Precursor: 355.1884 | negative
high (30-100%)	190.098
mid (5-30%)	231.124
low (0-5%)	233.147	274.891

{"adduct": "[M-H]-", "neutral_mass": "356.1961", "formula": "C18H24N6O2", "fragments": "231.124 C12H15N4O-, 190.098 C10H12N3O-", "rdbe": "10", "smiles": "C1CC(c2cc(O)nc(N3CCCC3)n2)CN1C(=O)Cn1nccc1C", "instrument": "Bruker timsTOF Pro 2", "collision_energy": "60 eV", "ccs": "271.9"}
